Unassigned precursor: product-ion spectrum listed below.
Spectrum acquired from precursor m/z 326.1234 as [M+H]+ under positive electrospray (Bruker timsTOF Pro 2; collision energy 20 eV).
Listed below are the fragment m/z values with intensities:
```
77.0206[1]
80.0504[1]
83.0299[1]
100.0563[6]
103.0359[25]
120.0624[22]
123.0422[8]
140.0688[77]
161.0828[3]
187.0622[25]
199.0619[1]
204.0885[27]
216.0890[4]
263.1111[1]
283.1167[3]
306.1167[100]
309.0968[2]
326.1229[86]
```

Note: [M+H]+ assumed; M = 326.1234 - 1.0073 = 325.1161 Da.
Formula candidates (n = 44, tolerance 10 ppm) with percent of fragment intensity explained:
C14H14F3N5O +3.3 ppm, 100%
C14H22F3NS2 +4.8 ppm, 98%
C13H18F3NO5 +7.4 ppm, 98%
NOTE: C14H14F3N5O and C14H22F3NS2 tie on coverage -> reporting C14H14F3N5O (+3.3 ppm, RDBE 9)
Taking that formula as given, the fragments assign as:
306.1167 C14H14F2N5O+, loss of hydrogen fluoride (FH)
204.0885 C9H10N5O+, loss of C5H5F3
187.0622 C9H7N4O+, loss of C5H8F3N
140.0688 C5H9F3N+, loss of C9H6N4O
123.0422 C5H6F3+, loss of C9H9N5O
120.0624 C5H8F2N+, loss of C9H7FN4O
103.0359 C5H5F2+, loss of C9H10FN5O
Annotated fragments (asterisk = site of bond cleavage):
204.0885 *NC(=O)Nc1cnn(-c2ccccc2)n1
187.0622 *C(=O)Nc1cnn(-c2ccccc2)n1
140.0688 *NCC1CC1C(F)(F)F
123.0422 *CC1CC1C(F)(F)F
Identity: rac-1-(2-phenyl-2H-1,2,3-triazol-4-yl)-3-{[(1R,2R)-2-(trifluoromethyl)cyclopropyl]methyl}urea, C14H14F3N5O, structure O=C(NCC1CC1C(F)(F)F)Nc1cnn(-c2ccccc2)n1.
Stereochemistry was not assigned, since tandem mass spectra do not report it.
